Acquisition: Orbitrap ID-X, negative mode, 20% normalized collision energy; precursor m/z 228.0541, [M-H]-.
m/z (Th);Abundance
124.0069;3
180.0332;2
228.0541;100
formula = C6H15NO6S
fragments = 124.0069 C2H6NO3S-
class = Organosulfonic acids and derivatives
groups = alcohol, secondary amine, sulfonic acid
smiles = O=S(=O)(O)CCNC(CO)(CO)CO
name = TES
